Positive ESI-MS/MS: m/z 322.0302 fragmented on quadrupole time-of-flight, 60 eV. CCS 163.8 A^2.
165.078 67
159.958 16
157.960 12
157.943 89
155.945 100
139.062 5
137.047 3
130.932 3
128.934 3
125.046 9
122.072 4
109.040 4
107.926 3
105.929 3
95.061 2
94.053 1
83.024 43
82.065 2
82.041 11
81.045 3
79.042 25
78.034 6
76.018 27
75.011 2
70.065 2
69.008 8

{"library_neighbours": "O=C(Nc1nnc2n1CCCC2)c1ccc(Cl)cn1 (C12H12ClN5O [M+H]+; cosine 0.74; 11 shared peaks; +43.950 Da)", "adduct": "[M+H]+", "formula": "C12H12BrN5O", "precursor_ion": "C12H13BrN5O+", "smiles": "Cn1c(NC(=O)c2ccc(Br)cn2)nnc1C1CC1", "name": "5-bromo-N-(5-cyclopropyl-4-methyl-4H-1,2,4-triazol-3-yl)pyridine-2-carboxamide"}
